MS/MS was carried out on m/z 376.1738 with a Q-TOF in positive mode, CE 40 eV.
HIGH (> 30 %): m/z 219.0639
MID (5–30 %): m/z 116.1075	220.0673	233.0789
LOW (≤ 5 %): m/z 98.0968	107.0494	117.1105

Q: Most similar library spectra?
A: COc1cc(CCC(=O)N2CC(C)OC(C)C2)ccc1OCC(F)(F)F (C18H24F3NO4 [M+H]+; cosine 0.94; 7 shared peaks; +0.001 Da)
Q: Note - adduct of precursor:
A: [M+H]+
Q: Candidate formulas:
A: C18H24F3NO4 (+2.1 ppm), C24H25NOS (+2.2 ppm), C21H23F2NO3 (+5.1 ppm), C11H21F4N7O3 (+6.2 ppm), C16H23F6NO2 (+8.6 ppm); 74 CHNOPSFCl formulas within 10 ppm
Q: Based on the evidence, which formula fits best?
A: C18H24F3NO4
Q: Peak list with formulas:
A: 233.0789 C11H12F3O2+, 219.0639 C10H10F3O2+, 116.1075 C6H14NO+
Q: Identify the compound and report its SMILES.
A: COc1cc(CCC(=O)N2CC(C)OCC2C)ccc1OCC(F)(F)F
